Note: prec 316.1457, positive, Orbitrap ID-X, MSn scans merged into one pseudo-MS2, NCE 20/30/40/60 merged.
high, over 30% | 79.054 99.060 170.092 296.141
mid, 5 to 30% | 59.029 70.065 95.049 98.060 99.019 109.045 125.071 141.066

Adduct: [M+H]+
Neutral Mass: 315.1394
Formula: C14H19F2N3O3
Smiles: O=C1NC(=O)C2(CCCN(C(=O)C3CCC(F)(F)CC3)C2)N1
